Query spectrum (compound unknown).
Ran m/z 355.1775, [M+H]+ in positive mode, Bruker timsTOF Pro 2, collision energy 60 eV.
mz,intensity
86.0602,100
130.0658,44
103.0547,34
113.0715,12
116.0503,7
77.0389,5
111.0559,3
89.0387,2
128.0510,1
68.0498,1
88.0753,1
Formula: C19H22N4O3
Smiles: CC(C)c1nnc(C2COCCN2C(=O)CCc2ccc(C#N)cc2)o1
